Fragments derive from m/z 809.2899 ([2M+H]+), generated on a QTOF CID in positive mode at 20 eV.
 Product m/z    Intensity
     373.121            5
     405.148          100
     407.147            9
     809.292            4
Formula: C20H24N2O5S
